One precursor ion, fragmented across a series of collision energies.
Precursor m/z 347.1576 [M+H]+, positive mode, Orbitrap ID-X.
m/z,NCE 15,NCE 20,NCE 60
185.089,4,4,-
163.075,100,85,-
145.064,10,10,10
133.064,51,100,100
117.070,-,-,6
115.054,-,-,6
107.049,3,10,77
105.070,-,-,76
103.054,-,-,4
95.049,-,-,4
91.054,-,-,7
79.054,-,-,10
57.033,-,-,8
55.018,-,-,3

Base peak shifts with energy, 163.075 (C10H11O2+) first, then 133.064 (C9H9O+) at the top of the ramp.
Fragments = 163.075 C10H11O2+; 145.064 C10H9O+; 133.064 C9H9O+; 107.049 C7H7O+; 105.070 C8H9+
Formula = C16H21F3N2O3
Smiles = CC(C)C(NC(=O)NC1c2ccccc2OCC1CO)C(F)(F)F
